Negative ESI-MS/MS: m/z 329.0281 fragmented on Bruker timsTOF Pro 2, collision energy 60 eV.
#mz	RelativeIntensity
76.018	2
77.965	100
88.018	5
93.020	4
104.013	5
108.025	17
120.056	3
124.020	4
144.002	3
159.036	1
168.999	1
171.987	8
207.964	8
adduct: [M-H]-
formula: C12H12ClFN4O2S
groups: sulfonamide, benzene ring, aryl fluoride, aryl chloride
smiles: O=S(=O)(NC1(c2nnc[nH]2)CCC1)c1ccc(F)cc1Cl
name: 2-chloro-4-fluoro-N-[1-(4H-1,2,4-triazol-3-yl)cyclobutyl]benzene-1-sulfonamide
